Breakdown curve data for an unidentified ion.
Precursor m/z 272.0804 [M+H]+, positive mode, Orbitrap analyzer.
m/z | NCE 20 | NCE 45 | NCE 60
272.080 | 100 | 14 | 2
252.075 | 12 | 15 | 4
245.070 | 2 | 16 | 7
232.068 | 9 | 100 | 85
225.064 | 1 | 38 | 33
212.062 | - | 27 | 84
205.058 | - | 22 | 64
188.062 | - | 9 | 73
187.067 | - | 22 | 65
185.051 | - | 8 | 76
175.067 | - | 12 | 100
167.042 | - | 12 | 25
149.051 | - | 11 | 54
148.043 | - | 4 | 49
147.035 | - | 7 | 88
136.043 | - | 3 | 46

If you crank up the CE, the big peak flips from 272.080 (C12H10F4N3+) to 175.067 (C10H8FN2+).
FRAGMENTS: 252.075 C12H9F3N3+, 232.068 C12H8F2N3+, 212.062 C12H7FN3+, 188.062 C10H7FN3+, 187.067 C11H8FN2+, 185.051 C11H6FN2+, 175.067 C10H8FN2+, 149.051 C8H6FN2+
FORMULA: C12H9F4N3
SMILES: Fc1ccc2ncnc(NC3CC3C(F)(F)F)c2c1
